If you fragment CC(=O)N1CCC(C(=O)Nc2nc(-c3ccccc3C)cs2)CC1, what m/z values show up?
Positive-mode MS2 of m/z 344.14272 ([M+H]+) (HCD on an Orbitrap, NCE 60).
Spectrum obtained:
up to 5%:
72.04403 [C3H6NO+], 115.05386, 176.09286, 67.05389 [C5H7+]
5 to 30%:
149.04161, 56.04922 [C3H6N+], 164.05252, 132.08041, 134.01815, 126.09091 [C7H12NO+], 55.05400 [C4H7+], 94.06473 [C6H8N+], 105.06949
over 30%:
191.06339 [C10H11N2S+], 84.08040 [C5H10N+], 112.07532 [C6H10NO+]
